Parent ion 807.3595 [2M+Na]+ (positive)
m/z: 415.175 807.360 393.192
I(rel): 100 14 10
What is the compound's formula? C22H24N4O3. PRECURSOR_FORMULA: C44H48N8NaO6+. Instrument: Bruker timsTOF Pro 2. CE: 20 eV. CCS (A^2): 287.0.
